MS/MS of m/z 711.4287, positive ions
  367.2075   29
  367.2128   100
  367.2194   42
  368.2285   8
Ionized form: [2M+Na]+
Uncharged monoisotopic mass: 344.2212
Neutral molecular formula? C19H28N4O2
Write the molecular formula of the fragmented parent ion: C38H56N8NaO4+
Instrument: Bruker timsTOF Pro 2
CE: 20 eV
